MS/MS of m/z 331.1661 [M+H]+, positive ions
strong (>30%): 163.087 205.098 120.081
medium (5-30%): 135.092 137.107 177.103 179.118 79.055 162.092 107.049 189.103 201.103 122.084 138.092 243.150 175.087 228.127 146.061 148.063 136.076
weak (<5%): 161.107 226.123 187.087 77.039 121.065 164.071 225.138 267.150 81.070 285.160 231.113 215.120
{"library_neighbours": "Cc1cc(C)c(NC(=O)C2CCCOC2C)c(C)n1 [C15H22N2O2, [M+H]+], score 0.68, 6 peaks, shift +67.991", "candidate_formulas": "C11H19F5N6 (-0.9 ppm), C19H18N6 (-1.4 ppm), C18H22N2O4 (+2.6 ppm), C15H23F5O2 (-9.1 ppm); 48 CHNOPSFCl formulas within 10 ppm", "formula": "C18H22N2O4", "fragments": "205.098 C11H13N2O2+, 163.087 C9H11N2O+, 137.107 C8H13N2+, 135.092 C8H11N2+, 120.081 C8H10N+", "smiles": "CC(=O)Nc1c(C)ccc(NC(=O)C2CC=CCC2C(=O)O)c1C", "instrument": "Bruker timsTOF Pro 2", "collision_energy": "40 eV", "ccs": "181.5"}
